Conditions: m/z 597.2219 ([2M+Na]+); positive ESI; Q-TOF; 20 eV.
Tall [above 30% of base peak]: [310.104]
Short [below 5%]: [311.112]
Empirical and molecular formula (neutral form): C16H17NO4. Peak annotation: 310.104 C16H17NNaO4+. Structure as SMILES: NC(=O)c1ccc(COc2ccccc2OCCO)cc1.
